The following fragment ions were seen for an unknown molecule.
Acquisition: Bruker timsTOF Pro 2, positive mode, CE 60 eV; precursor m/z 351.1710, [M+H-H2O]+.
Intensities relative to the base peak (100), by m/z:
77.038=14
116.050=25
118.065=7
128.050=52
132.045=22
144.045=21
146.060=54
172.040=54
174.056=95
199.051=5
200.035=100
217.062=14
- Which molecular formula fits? C21H24N2O4
- Compound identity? 3-{[4-(cyclopentylcarbamoyl)phenyl]carbamoyl}bicyclo[2.2.1]hept-5-ene-2-carboxylic acid
- Structure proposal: O=C(NC1CCCC1)c1ccc(NC(=O)C2C3C=CC(C3)C2C(=O)O)cc1
